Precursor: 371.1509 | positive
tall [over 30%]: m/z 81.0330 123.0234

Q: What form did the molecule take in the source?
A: [M+Na]+
Q: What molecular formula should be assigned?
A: C17H24N4O2S
Q: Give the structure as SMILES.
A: CCCCS(=O)(=O)NCCn1nc(-c2ccccn2)cc1C1CC1
Q: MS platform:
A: Orbitrap ID-X
Q: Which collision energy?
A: 60% (normalized)
